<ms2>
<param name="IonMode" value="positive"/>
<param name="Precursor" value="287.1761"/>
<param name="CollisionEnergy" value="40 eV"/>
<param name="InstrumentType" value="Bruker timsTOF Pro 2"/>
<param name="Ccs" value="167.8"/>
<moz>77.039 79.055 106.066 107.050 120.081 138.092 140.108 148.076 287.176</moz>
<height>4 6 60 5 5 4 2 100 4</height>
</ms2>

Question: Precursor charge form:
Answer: [M+H]+
Question: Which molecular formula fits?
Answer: C17H22N2O2
Question: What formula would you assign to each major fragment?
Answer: 148.076 C9H10NO+; 120.081 C8H10N+; 107.050 C7H7O+; 106.066 C7H8N+; 79.055 C6H7+
Question: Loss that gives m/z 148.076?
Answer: C8H13NO
Question: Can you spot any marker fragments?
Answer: 77.039 = phenyl
Question: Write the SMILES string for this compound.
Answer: CC(=O)Nc1cccc(CN2CC3C4CCC(O4)C3C2)c1
